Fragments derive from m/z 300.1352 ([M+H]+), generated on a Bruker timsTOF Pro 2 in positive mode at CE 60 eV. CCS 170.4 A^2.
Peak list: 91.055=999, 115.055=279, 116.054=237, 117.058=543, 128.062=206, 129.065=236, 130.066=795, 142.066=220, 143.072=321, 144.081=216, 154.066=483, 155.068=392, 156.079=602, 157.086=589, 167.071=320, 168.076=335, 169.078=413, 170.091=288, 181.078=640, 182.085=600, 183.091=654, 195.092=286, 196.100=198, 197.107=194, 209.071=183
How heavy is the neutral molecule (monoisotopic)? 299.1270. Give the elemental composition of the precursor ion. C16H18N3O3+. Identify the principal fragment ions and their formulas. 183.091 C12H11N2+, 181.078 C12H9N2+, 91.055 C7H7+. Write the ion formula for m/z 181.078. C12H9N2+. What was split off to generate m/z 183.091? C4H7NO3. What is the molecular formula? C16H17N3O3. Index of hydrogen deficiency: 10. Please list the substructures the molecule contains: ester; amide; benzene ring; pyrazole. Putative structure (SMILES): Cc1ccccc1-n1ncc(C(=O)OCC(N)=O)c1C1CC1.
